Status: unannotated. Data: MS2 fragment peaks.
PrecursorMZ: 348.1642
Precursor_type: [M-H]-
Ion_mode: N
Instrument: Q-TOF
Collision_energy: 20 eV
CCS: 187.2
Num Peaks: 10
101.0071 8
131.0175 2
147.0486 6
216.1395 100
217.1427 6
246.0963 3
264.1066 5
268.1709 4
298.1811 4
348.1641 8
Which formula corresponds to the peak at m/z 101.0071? C4H5OS-
Formula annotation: C19H27NO3S
Rings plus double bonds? 7
Functional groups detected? amide, benzene ring
Canonical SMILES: C1CC(S(=O)CC(=O)NC(C)c2ccc3c(c2)CCCC3)CCO1
